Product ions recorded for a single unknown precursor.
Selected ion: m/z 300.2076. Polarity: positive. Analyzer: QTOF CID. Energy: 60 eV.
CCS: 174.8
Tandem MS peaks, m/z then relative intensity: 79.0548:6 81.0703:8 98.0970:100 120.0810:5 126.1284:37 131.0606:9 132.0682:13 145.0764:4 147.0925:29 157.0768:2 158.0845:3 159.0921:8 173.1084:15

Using [M+H]+, the arithmetic 300.2076 - 1.0073 gives 299.2003 Da for M.
My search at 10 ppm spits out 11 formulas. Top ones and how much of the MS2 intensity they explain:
C18H25N3O +1.9 ppm, 100%
C8H23F2N9O +3.2 ppm, 74%
C16H30NO2P -3.7 ppm, 72%
C11H22FN9 +7.0 ppm, 84%
Of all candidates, C18H25N3O explains the product ions best (+1.9 ppm, RDBE 8).
Annotated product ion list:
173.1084 C11H13N2+, loss of C7H13NO
147.0925 C9H11N2+, loss of C9H15NO
132.0682 C8H8N2+, loss of C10H18NO
126.1284 C8H16N+, loss of C10H10N2O
98.0970 C6H12N+, loss of C12H14N2O
Substructures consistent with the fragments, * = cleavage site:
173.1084 *C(C)n1cnc2cc(C)c(C)cc21
147.0925 *n1cnc2cc(C)c(C)cc21
98.0970 *N1CCCCCC1
With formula C18H25N3O, the structure that explains the spectrum is c1(C)cc2ncn(C(C)C(=O)N3CCCCCC3)c2cc1C.
